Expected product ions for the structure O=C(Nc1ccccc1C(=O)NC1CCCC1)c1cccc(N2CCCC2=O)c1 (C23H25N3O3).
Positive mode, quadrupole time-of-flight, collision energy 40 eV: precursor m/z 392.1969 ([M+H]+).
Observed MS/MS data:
strong (>30%): 146.0240 188.0713 307.1083
medium (5-30%): 86.0967 160.0762 289.0972
weak (<5%): 239.0819 271.0878
